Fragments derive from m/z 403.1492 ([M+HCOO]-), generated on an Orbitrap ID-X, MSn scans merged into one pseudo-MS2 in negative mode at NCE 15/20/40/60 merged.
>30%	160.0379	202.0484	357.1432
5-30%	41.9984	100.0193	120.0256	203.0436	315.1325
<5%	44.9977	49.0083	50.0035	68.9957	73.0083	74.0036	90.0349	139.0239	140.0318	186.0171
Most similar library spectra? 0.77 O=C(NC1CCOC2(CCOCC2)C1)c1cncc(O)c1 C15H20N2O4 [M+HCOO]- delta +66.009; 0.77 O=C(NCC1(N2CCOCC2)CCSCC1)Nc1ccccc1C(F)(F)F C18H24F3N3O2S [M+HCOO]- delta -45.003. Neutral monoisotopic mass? 358.1504. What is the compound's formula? C17H21F3N2O3. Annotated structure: O=C(NC1CCC(CO)CC1)c1cc(NC(C)=O)cc(C(F)(F)F)c1.
